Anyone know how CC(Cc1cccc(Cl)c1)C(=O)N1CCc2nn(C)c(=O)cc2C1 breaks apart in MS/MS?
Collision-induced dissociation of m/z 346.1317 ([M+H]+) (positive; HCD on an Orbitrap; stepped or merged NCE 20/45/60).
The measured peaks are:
s, over 30% at m/z 125.0151 [C7H6Cl+] 164.0819 [C8H10N3O+] 166.0976 [C8H12N3O+] 346.1318 [C18H21ClN3O2+].
m, 5 to 30% at m/z 91.0539 [C7H7+] 119.0853 [C9H11+] 120.0888 137.0961 153.0466 [C9H10Cl+] 165.0898 [C8H11N3O+] 221.1164 [C11H15N3O2+] 267.0913.
w, up to 5% at m/z 150.0662 [C7H8N3O+] 163.0742.
